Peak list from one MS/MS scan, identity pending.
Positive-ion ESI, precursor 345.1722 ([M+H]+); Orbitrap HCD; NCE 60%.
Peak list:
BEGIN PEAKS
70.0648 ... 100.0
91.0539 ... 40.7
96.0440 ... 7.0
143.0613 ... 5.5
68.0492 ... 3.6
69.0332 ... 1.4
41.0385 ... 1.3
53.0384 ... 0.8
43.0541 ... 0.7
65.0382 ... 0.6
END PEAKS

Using [M+H]+, the arithmetic 345.1722 - 1.0073 gives 344.1649 Da for M.
27 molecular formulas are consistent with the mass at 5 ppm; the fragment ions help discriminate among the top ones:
C18H21FN4O2 +0.2 ppm, 100%
C15H22F2N4O3 -3.1 ppm, 100%
C16H26FN2O3P -4.6 ppm, 100%
C11H18F2N10O +4.7 ppm, 100%
C18H21FN4O2 and C15H22F2N4O3 tie on the fragments. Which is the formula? C18H21FN4O2 (+0.2 ppm, RDBE 10).
Product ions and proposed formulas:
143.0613 C6H8FN2O+, loss of C12H14N2O
96.0440 C5H6NO+, loss of C13H16FN3O
91.0539 C7H7+, loss of C11H15FN4O2; benzyl/tropylium
70.0648 C4H8N+, loss of C14H14FN3O2; pyrrolinium (proline/pyrrolidine immonium)
68.0492 C4H6N+, loss of C14H16FN3O2
Proposed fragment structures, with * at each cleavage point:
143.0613 *Oc1ncnc(CC)c1F
96.0440 *C(=O)N1CCC(*)C1
91.0539 *Cc1ccccc1
70.0648 *C1CCN(*)C1
Pretty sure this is CCc1ncnc(OC2CCN(C(=O)NCc3ccccc3)C2)c1F - formula checks out as C18H21FN4O2.
